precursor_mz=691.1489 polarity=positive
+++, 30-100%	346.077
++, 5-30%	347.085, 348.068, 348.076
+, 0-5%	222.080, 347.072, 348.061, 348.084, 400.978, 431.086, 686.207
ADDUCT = [2M+H]+
FORMULA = C17H16ClN3OS
FRAGMENTS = 346.077 C17H17ClN3OS+
INSTRUMENT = Bruker timsTOF Pro 2
COLLISION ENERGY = 20 eV
CCS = 239.8
